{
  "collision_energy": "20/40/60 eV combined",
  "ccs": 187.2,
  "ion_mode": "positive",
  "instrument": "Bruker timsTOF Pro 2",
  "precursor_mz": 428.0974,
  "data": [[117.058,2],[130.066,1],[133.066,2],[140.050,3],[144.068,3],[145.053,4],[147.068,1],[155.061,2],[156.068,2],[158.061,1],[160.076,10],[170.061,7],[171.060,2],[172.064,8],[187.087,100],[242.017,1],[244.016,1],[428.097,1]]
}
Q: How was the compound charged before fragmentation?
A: [M+H]+
Q: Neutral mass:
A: 427.0895
Q: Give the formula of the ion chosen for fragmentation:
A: C21H23BrN3O2+
Q: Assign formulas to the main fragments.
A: 187.087 C11H11N2O+; 172.064 C10H8N2O+; 170.061 C11H8NO+; 160.076 C10H10NO+; 144.068 C9H8N2+
Q: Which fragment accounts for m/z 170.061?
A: C11H8NO+
Q: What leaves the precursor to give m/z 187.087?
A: C10H12BrNO
Q: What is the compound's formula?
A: C21H22BrN3O2
Q: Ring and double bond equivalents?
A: 12
Q: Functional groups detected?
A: methoxy; tertiary amine; benzene ring; morpholine; pyrazole; aryl bromide
Q: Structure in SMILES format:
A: COc1ccc(-c2n[nH]cc2CN2CCOC(c3ccccc3Br)C2)cc1
